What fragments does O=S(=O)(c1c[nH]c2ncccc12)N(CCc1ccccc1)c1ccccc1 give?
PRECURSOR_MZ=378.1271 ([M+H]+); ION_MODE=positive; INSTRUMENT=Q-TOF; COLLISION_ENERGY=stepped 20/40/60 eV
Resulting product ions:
Abundant (> 30 %): 106.0658 [C7H8N+]; 118.0531 [C7H6N2+]; 378.1290 [C21H20N3O2S+]
Less abundant (5–30 %): 91.0424 [C6H5N+]; 133.0401; 181.0072 [C7H5N2O2S+]; 196.1128 [C14H14N+]
Low abundance (≤ 5 %): 77.0395 [C6H5+]
